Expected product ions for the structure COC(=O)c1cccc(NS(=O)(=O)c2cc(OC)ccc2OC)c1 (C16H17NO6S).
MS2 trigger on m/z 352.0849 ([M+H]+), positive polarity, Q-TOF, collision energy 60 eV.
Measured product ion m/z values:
77.0387/610 = C6H5+, 79.0415/49, 79.0541/51 = C6H7+, 90.0341/52 = C6H4N+, 92.0258/384 = C6H4O+,
92.0496/257 = C6H6N+, 93.0573/118 = C6H7N+, 94.0416/99 = C6H6O+, 95.0492/280 = C6H7O+, 107.0127/36,
107.0367/192 = C6H5NO+, 107.0492/52 = C7H7O+, 110.0607/86 = C6H8NO+, 118.0294/43 = C7H4NO+, 120.0449/357 = C7H6NO+,
123.0446/999 = C7H7O2+, 125.0591/40 = C7H9O2+, 135.0321/274 = C7H5NO2+, 138.0558/79 = C7H8NO2+, 138.0676/107 = C8H10O2+
CCS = 180.9
